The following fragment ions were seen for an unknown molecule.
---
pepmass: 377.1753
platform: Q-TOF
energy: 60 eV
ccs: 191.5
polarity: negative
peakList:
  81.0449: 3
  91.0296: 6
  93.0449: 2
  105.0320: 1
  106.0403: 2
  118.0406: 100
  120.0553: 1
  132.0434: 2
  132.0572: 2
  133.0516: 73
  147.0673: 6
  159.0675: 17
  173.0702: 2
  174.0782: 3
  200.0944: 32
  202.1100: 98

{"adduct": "[M+HCOO]-", "neutral_mass": "332.1761", "formula": "C16H21FN6O", "rdbe": "9", "smiles": "C1(F)CCC(NC(=O)N2CCC(Nc3ccc4nccn4n3)C2)C1"}
